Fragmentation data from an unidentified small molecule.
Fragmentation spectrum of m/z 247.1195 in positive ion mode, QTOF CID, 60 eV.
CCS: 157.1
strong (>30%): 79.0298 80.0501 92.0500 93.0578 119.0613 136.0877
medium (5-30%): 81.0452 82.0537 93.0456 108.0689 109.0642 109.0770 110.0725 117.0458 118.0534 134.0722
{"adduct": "[M+H]+", "formula": "C12H14N4O2", "smiles": "C#CC(CO)NC(=O)Nc1ccc(C2CC2)nn1"}
